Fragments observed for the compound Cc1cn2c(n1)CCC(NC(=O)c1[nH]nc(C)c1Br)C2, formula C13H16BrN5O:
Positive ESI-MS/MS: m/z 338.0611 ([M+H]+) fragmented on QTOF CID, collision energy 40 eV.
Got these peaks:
30-100%	135.0921 [C8H11N2+],152.1188 [C8H14N3+],178.0980 [C9H12N3O+]
5-30%	109.0764 [C6H9N2+],186.9507 [C5H4BrN2O+],95.0604 [C5H7N2+],133.0761 [C8H9N2+],338.0618 [C13H17BrN5O+],96.0685 [C5H8N2+],120.0681 [C7H8N2+],153.1027
0-5%	97.0763 [C5H9N2+],160.9711 [C4H6BrN2+],83.0596 [C4H7N2+]
Ion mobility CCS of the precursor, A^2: 169.4
